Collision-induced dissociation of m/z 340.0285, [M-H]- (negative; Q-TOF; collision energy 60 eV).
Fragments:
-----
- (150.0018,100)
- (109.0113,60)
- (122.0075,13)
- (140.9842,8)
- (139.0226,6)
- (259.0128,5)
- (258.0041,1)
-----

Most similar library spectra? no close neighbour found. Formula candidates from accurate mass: C15H13F2NO2S2 (+0.6 ppm), C7H16Cl2F2N5O2P (-8.5 ppm), C7H14F3N3O5S2 (+9.0 ppm); 106 CHNOPSFCl formulas within 10 ppm. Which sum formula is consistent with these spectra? C15H13F2NO2S2. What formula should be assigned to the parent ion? C15H12F2NO2S2-. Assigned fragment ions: 150.0018 C7H4NOS-, 122.0075 C6H4NS-, 109.0113 C6H5S-. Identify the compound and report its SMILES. O=C(Nc1ccc(SC(F)F)cc1)c1cc2c(s1)CCOC2.
